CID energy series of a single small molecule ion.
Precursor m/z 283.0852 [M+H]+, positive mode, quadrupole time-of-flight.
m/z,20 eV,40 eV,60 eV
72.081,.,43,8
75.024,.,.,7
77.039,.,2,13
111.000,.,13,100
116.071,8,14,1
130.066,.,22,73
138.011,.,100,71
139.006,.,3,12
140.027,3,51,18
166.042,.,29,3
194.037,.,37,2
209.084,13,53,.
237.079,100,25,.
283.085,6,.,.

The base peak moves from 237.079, C12H14ClN2O+, at the lowest energy to 111.000, C6H4Cl+, at the highest.
{"fragments": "237.079 C12H14ClN2O+, 209.084 C11H14ClN2+, 194.037 C10H9ClNO+, 166.042 C9H9ClN+, 140.027 C7H7ClN+, 138.011 C7H5ClN+, 130.066 C9H8N+, 116.071 C5H10NO2+", "formula": "C13H15ClN2O3", "smiles": "CN(CC(=O)O)C1CCN(c2ccccc2Cl)C1=O"}
